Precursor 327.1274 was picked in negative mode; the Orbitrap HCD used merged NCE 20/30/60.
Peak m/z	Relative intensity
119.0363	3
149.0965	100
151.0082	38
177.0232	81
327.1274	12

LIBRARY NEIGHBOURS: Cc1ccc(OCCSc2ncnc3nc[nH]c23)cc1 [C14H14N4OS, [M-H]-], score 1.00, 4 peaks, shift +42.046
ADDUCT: [M-H]-
NEUTRAL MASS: 328.1358
CANDIDATE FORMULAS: C17H20N4OS (-3.4 ppm), C9H18F6N4O2 (+3.9 ppm), C13H22F2O7 (+4.0 ppm), C18H26Cl2O (-4.2 ppm); 25 CHNOPSFCl formulas within 5 ppm
FORMULA: C17H20N4OS
PRECURSOR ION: C17H19N4OS-
FRAGMENTS: 177.0232 C7H5N4S-, 151.0082 C5H3N4S-, 149.0965 C10H13O-, 119.0363 C5H3N4-
SMILES: Cc1ccc(C(C)C)c(OCCSc2ncnc3nc[nH]c23)c1
